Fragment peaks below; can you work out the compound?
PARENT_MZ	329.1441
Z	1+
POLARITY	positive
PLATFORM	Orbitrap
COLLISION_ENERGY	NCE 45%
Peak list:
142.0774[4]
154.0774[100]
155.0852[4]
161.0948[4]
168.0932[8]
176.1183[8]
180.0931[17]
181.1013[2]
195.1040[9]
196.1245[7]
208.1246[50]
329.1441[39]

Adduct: [M+H]+
Neutral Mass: 328.1369
Precursor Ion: C14H22FN4O2S+
Fragments: 208.1246 C11H15FN3+; 196.1245 C10H15FN3+; 195.1040 C9H12FN4+; 180.0931 C9H11FN3+; 176.1183 C10H14N3+; 168.0932 C8H11FN3+; 154.0774 C7H9FN3+; 142.0774 C6H9FN3+
Formula: C14H21FN4O2S
Rdbe: 6
Groups: aniline nitrogen; sulfonamide; piperidine; pyrimidine; aryl fluoride
Smiles: CCc1ncnc(N2CCC(NS(=O)(=O)C3CC3)CC2)c1F
